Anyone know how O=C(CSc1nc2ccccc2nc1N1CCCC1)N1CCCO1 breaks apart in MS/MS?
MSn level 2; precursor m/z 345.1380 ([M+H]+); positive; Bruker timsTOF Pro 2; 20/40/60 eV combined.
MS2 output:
ProductMz = 129.045 169.077 175.033 189.036 196.088 202.044 203.033 210.103 230.075 244.091 272.086 274.084
Rel. Int. = 20 7 7 9 20 7 6 6 28 37 100 6
Ion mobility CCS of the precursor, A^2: 181.4
